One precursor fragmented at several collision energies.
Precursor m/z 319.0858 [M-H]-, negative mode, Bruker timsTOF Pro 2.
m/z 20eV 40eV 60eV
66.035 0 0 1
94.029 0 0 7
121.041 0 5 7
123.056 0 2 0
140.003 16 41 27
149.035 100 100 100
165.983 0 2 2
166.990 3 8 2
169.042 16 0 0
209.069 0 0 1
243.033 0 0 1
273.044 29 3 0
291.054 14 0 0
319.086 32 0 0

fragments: 291.054 C14H12ClN2O3-, 273.044 C14H10ClN2O2-, 169.042 C9H10ClO-, 149.035 C7H5N2O2-, 140.003 C7H5ClO-
formula: C16H17ClN2O3
smiles: CCOc1c(Cl)cccc1CC(=O)Nc1c[nH]c(=O)c(C)c1
